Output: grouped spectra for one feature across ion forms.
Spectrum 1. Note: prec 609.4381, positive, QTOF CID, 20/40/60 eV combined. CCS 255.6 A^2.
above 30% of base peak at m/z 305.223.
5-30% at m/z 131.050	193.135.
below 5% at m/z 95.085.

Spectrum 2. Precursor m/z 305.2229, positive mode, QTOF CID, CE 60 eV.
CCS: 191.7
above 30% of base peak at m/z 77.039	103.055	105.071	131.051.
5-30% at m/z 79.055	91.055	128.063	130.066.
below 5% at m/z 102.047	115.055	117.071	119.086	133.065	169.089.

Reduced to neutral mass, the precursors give 304.2154 from 609.4381 as [2M+H]+, 304.2156 from 305.2229 as [M+H]+.
Formula	C18H28N2O2
Fragments	from the [M+H]+ precursor, 131.051 C9H7O+, 105.071 C8H9+, 103.055 C8H7+, 79.055 C6H7+, 77.039 C6H5+
Smiles	CN(C)CCc1ccc(C(=O)NC2CCOC(C)(C)C2)cc1
Name	4-[2-(dimethylamino)ethyl]-N-(2,2-dimethyloxan-4-yl)benzamide
